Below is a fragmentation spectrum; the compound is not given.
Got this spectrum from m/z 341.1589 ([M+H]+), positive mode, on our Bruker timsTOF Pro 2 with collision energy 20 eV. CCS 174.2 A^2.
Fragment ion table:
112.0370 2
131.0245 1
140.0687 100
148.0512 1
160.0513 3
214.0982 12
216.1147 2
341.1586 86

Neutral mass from [M+H]+: 341.1589 - 1.0073 = 340.1516 Da.
Of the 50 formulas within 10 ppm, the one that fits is C16H19F3N4O (+1.6 ppm, RDBE 8).
Product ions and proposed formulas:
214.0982 C12H12N3O+, loss of C4H8F3N
160.0513 C8H6N3O+, loss of C8H14F3N
140.0687 C5H9F3N+, loss of C11H11N3O
These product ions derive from CCN(CC1CCN(C(=O)c2ccc(C#N)cn2)C1)CC(F)(F)F, molecular formula C16H19F3N4O.
WARNING: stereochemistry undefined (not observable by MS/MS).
